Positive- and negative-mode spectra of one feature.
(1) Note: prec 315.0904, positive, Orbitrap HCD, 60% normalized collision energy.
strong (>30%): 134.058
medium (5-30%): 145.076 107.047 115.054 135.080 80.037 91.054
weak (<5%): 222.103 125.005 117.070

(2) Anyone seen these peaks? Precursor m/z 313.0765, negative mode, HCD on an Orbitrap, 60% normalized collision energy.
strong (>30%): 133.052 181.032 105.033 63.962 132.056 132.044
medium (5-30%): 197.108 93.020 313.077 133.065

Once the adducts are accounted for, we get 314.0831 from 315.0904 as [M+H]+, 314.0838 from 313.0765 as [M-H]-.
formula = C15H14N4O2S
fragments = from the [M-H]- precursor, 181.032 C9H9O2S-; 133.052 C6H5N4-; 132.044 C6H4N4-; 63.962 O2S-
smiles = O=S(=O)(Nc1cccn2cnnc12)c1ccc2c(c1)CCC2
name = N-{[1,2,4]TRIAZOLO[4,3-A]PYRIDIN-8-YL}-2,3-DIHYDRO-1H-INDENE-5-SULFONAMIDE
